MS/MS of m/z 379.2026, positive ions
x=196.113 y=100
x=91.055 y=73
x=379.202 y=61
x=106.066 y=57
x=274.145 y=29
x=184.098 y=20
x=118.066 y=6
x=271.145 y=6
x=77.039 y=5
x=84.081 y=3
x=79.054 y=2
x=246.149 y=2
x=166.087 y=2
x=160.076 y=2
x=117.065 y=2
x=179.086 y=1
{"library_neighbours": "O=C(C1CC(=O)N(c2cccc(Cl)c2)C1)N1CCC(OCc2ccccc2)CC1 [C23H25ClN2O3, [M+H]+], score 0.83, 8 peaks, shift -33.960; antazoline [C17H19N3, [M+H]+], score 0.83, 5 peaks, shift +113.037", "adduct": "[M+H]+", "formula": "C23H26N2O3", "fragments": "196.113 C14H14N+, 106.066 C7H8N+, 91.055 C7H7+", "diagnostic_ions": "91.055 = benzyl/tropylium; 84.081 = tetrahydropyridinium (piperidine type); 77.039 = phenyl", "rdbe": "12", "smiles": "O=C(C1CC(=O)N(c2ccccc2)C1)N1CCC(OCc2ccccc2)CC1", "name": "4-[4-(benzyloxy)piperidine-1-carbonyl]-1-phenylpyrrolidin-2-one", "instrument": "Bruker timsTOF Pro 2", "collision_energy": "stepped 20/40/60 eV", "ccs": "186.8"}
